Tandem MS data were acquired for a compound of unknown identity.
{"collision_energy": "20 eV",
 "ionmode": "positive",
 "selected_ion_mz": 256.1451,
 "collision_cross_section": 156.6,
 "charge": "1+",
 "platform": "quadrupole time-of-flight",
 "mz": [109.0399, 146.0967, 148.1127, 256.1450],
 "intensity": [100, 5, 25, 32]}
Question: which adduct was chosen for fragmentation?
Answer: [M+H]+
Question: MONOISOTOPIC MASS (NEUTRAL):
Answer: 255.1372
Question: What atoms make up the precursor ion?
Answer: C15H18N3O+
Question: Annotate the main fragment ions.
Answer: 148.1127 C10H14N+; 146.0967 C10H12N+; 109.0399 C5H5N2O+
Question: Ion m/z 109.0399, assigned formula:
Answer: C5H5N2O+
Question: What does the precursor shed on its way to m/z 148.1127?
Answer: C5H4N2O
Question: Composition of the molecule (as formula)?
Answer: C15H17N3O
Question: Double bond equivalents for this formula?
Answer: 9
Question: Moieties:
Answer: amide, benzene ring, pyrazole
Question: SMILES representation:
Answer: Cc1ccc2c(c1)CCCN2C(=O)c1cc(C)n[nH]1
Question: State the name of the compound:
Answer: 6-methyl-1-(3-methyl-1H-pyrazole-5-carbonyl)-1,2,3,4-tetrahydroquinoline
